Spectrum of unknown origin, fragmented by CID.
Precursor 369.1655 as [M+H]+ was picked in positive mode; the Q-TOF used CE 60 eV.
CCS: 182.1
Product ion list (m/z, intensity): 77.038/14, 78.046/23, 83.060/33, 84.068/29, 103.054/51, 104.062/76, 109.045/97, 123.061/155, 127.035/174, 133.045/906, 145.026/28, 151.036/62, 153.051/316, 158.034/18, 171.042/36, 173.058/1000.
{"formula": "C16H19F3N6O", "smiles": "Cc1cc(C(F)(F)F)ccc1CN1CCN(C(=O)Cn2cnnn2)CC1", "name": "1-(4-{[2-methyl-4-(trifluoromethyl)phenyl]methyl}piperazin-1-yl)-2-(1H-1,2,3,4-tetrazol-1-yl)ethan-1-one"}
